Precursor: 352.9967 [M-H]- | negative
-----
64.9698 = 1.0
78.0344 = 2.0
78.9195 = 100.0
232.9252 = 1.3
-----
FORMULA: C14H15BrN2O2S
SMILES: Cc1cc(Br)cc(S(=O)(=O)NC(C)c2ccncc2)c1
INSTRUMENT: Bruker timsTOF Pro 2
COLLISION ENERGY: 60 eV
CCS: 170.0
